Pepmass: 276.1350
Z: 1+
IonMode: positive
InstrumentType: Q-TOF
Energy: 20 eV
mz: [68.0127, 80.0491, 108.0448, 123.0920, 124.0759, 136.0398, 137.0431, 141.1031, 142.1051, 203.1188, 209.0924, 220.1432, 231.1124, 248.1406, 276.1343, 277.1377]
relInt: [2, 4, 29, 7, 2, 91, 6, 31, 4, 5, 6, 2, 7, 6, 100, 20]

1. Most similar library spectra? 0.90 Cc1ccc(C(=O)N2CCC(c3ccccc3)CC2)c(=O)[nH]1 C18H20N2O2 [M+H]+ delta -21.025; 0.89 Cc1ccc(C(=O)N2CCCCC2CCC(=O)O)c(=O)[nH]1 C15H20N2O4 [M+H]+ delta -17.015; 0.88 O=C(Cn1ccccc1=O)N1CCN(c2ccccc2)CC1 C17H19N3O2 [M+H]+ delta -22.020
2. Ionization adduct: [M+H]+
3. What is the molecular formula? C14H17N3O3
4. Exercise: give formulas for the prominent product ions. 231.1124 C13H15N2O2+, 141.1031 C7H13N2O+, 136.0398 C7H6NO2+, 123.0920 C7H11N2+, 108.0448 C6H6NO+
5. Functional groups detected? amide; lactam; piperidine
6. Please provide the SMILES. O=C1NCC2C1CCCN2C(=O)c1conc1C1CC1
